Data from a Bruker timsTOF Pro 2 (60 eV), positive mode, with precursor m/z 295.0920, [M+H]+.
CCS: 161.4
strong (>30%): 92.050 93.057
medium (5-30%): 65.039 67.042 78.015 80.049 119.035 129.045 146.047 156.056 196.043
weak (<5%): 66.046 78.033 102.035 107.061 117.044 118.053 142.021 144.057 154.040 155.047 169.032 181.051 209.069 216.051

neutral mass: 294.0841
precursor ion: C12H10F3N6+
fragments: 196.043 C7H4F2N5+, 169.032 C6H3F2N4+, 146.047 C6H4N5+, 119.035 C5H3N4+, 107.061 C6H7N2+, 92.050 C6H6N+, 80.049 C5H6N+, 78.033 C5H4N+
formula: C12H9F3N6
rdbe: 10
groups: pyridine; imidazole; pyrimidine; trifluoromethyl
smiles: FC(F)(F)c1nc(NCc2cccnc2)c2nc[nH]c2n1
